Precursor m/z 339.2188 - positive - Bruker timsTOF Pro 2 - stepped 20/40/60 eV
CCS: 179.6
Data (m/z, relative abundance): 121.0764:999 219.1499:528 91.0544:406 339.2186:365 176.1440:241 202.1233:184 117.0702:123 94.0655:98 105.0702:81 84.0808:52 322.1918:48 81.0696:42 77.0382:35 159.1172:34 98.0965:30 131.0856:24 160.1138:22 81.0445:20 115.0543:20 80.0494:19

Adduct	[M+H]+
Neutral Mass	338.2107
Precursor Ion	C20H27N4O+
Fragments	219.1499 C13H19N2O+, 202.1233 C13H16NO+, 176.1440 C12H18N+, 121.0764 C7H9N2+, 91.0544 C7H7+
Diagnostic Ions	84.0808 = tetrahydropyridinium (piperidine type); 77.0382 = phenyl
Formula	C20H26N4O
Rdbe	10
Groups	urea, benzene ring, piperidine, pyrazole
Smiles	CC1(c2ccccc2)CCCN(C(=O)NC2CCCc3cn[nH]c32)C1
